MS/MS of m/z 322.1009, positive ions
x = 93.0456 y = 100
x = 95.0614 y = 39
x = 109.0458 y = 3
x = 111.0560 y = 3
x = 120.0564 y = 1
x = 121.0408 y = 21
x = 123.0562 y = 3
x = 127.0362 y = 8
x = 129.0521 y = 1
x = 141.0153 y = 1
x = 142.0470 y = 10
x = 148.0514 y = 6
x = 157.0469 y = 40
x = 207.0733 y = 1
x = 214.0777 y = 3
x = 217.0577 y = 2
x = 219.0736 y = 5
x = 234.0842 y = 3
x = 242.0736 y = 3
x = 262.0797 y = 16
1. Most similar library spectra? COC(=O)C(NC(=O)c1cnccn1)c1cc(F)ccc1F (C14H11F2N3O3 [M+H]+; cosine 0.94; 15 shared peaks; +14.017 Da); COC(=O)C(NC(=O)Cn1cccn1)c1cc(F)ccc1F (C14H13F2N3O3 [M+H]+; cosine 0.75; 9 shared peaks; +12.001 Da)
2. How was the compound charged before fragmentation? [M+H]+
3. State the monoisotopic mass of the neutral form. 321.0925
4. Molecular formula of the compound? C15H13F2N3O3
5. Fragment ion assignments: 262.0797 C13H10F2N3O+; 157.0469 C8H7F2O+; 142.0470 C7H6F2N+
6. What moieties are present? ester; amide; methoxy; benzene ring; aryl fluoride
7. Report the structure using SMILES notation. COC(=O)C(NC(=O)c1cnc(C)cn1)c1cc(F)ccc1F
8. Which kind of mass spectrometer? Bruker timsTOF Pro 2
9. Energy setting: 40 eV
10. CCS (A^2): 169.5
